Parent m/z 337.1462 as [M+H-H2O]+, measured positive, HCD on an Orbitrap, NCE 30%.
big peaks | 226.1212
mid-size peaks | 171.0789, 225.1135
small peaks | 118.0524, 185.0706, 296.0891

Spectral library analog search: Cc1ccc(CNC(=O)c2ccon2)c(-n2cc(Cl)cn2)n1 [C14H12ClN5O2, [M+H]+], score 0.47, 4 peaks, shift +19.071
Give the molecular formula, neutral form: C19H19FN4O2
Top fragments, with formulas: 225.1135 C13H13N4+, 171.0789 C10H9N3+
Structural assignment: Fc1ccccc1OC(C)C(=O)Nc1ccccc1-c1n[nH]c(CC)n1
